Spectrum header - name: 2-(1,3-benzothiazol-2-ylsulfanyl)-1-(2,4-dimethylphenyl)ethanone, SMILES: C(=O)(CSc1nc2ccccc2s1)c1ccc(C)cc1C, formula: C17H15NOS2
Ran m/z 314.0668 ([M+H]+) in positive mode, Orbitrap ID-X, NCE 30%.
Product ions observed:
105.0694[0.03] C8H9+
119.0850[0.17] C9H11+
133.0642[1.00] C9H9O+
147.0799[0.60] C10H11O+
167.9931[0.03] C7H6NS2+
179.9932[0.70] C8H6NS2+
198.0041[0.02]
207.9882[0.57] C9H6NOS2+
296.0560[0.03] C17H14NS2+
314.0667[0.18] C17H16NOS2+
